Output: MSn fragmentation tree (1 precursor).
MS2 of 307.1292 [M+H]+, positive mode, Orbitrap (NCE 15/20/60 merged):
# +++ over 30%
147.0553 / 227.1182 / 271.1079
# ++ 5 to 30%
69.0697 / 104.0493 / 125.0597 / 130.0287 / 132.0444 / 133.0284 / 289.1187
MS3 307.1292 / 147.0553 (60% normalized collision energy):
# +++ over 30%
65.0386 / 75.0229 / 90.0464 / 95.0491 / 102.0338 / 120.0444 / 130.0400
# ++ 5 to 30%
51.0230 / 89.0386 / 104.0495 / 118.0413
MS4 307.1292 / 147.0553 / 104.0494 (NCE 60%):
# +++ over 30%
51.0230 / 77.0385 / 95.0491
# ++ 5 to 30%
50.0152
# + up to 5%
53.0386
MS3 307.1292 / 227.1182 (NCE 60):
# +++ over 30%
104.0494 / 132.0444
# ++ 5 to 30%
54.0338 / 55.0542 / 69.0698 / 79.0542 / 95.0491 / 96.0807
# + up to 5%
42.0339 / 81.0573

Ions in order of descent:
C15H19N2O5+, minus C7H12O4 gives C8H7N2O+, minus CHNO gives C7H6N+
C15H19N2O5+, minus CH4O4 gives C14H15N2O+
Question: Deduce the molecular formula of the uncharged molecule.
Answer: C15H18N2O5
Question: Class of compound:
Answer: Benzene and substituted derivatives / Benzoic acids and derivatives
Question: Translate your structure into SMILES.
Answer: O=C(O)CCCCCC(=O)NN=Cc1ccccc1C(=O)O
Question: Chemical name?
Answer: IDE1
